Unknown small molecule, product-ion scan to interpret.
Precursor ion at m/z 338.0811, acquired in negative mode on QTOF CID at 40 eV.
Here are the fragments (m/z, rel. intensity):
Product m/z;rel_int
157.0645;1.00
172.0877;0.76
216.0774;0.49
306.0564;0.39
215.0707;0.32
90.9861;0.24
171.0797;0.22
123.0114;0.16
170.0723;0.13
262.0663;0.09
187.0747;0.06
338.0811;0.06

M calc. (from [M-H]-): 338.0811 + 1.0073 = 339.0884 Da
Considering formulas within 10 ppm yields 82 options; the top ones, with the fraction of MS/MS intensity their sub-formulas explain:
C14H17N3O5S -1.5 ppm, 100%
C13H15FN5O3P -3.8 ppm, 100%
C13H20F2NO3PS +4.2 ppm, 100%
Fragment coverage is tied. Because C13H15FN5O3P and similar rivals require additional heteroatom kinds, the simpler C14H17N3O5S is chosen (-1.5 ppm; RDBE 8).
Key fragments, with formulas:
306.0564 C13H12N3O4S-, loss of methanol (CH4O)
262.0663 C12H12N3O2S-, loss of C2H4O3
216.0774 C11H10N3O2-, loss of C3H6O3S
172.0877 C10H10N3-, loss of C4H6O5S
170.0723 C10H8N3-, loss of C4H8O5S
123.0114 C3H7O3S-, loss of C11H9N3O2
90.9861 C2H3O2S-, loss of C12H13N3O3
Fragment-to-structure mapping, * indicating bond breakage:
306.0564 *CCS(=O)(=O)Nc1ccc(-c2nn(C)cc2C(=O)O)cc1
262.0663 *CCS(=O)(=O)Nc1ccc(-c2nn(C)cc2*)cc1
216.0774 *Nc1ccc(-c2nn(C)cc2C(=O)O)cc1
172.0877 *Nc1ccc(-c2nn(C)cc2*)cc1
Name: 3-[4-(2-methoxyethanesulfonamido)phenyl]-1-methyl-1H-pyrazole-4-carboxylic acid; Formula: C14H17N3O5S; SMILES: COCCS(=O)(=O)Nc1ccc(-c2nn(C)cc2C(=O)O)cc1
